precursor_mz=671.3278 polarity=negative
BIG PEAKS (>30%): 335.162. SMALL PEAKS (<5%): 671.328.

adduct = [2M-H]-
neutral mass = 336.1685
formula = C17H24N2O5
fragments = 335.162 C17H23N2O5-
instrument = Bruker timsTOF Pro 2
collision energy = 20 eV
ccs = 262.3
